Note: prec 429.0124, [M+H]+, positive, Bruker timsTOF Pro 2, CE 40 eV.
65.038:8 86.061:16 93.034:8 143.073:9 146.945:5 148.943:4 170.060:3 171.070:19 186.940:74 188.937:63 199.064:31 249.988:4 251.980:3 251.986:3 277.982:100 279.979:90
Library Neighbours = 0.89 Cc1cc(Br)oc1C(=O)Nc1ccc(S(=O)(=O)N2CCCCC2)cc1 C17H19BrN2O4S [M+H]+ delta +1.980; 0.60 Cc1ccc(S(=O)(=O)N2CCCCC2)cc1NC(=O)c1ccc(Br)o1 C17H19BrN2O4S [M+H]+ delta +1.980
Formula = C16H17BrN2O5S
Precursor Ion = C16H18BrN2O5S+
Name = 5-bromo-3-methyl-N-[4-(morpholine-4-sulfonyl)phenyl]furan-2-carboxamide
Smiles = Cc1cc(Br)oc1C(=O)Nc1ccc(S(=O)(=O)N2CCOCC2)cc1
